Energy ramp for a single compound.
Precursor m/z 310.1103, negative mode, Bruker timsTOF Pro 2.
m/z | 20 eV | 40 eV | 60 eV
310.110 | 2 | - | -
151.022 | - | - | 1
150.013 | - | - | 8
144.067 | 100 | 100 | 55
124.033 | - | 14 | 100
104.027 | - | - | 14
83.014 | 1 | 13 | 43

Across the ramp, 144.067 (C6H10NO3-) is the base peak at the low end and 124.033 (C7H5FO-) at the high end.
Adduct	[M-H]-
Fragments	144.067 C6H10NO3-; 124.033 C7H5FO-; 104.027 C7H4O-; 83.014 C4H3O2-
Formula	C15H18FNO5
Smiles	C1OCCN(C(=O)Cc2cc(F)ccc2OC)C1CC(=O)O
